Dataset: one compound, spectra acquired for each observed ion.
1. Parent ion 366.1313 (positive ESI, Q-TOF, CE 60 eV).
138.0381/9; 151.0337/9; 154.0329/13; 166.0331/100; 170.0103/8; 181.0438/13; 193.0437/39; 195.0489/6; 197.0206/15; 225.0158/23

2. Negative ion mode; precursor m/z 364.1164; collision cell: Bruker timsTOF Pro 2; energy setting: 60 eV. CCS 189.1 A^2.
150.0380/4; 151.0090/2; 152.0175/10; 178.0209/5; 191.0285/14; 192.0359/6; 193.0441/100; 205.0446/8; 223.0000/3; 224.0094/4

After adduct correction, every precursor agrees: 365.1240 from 366.1313 as [M+H]+; 365.1237 from 364.1164 as [M-H]-.
FORMULA: C17H23N3O2S2
FRAGMENTS: from the [M+H]+ precursor, 225.0158 C9H9N2OS2+; 197.0206 C8H9N2S2+; 193.0437 C9H9N2OS+; 181.0438 C8H9N2OS+; 138.0381 C7H8NS+
SMILES: Cc1sc2nc(CSCC(=O)NC3CCCCC3)[nH]c(=O)c2c1C
